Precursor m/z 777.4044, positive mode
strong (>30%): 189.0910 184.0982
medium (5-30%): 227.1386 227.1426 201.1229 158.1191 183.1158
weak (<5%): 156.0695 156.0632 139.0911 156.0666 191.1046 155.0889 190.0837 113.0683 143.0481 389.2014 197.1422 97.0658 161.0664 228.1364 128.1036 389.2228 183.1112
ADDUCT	[2M+H]+
FORMULA	C21H28N2O5
FRAGMENTS	227.1386 C11H19N2O3+, 201.1229 C9H17N2O3+, 189.0910 C12H13O2+, 184.0982 C9H14NO3+, 158.1191 C8H16NO2+
SMILES	CCOc1cccc2cc(C(C)NC(=O)N3CCOC4(CCOCC4)C3)oc12
INSTRUMENT	Bruker timsTOF Pro 2
COLLISION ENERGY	60 eV
CCS	272.8
